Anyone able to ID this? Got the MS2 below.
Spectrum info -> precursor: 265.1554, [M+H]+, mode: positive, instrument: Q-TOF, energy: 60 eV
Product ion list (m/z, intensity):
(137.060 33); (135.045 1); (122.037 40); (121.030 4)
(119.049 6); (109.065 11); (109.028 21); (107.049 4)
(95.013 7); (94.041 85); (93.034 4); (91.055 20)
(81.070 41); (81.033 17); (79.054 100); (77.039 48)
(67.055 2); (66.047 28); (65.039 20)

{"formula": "C14H20N2O3", "smiles": "CC(=O)NC1CCN(C(=O)c2ccoc2C(C)C)C1"}
